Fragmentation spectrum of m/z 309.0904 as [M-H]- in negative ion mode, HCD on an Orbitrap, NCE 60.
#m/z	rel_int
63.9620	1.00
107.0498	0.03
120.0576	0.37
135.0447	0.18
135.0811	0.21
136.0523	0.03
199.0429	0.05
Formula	C14H18N2O4S
Fragments	199.0429 C9H11O3S-, 135.0811 C9H11O-, 120.0576 C8H8O-, 63.9620 O2S-
Smiles	Cc1noc(C)c1NS(=O)(=O)c1cc(C)cc(C)c1OC
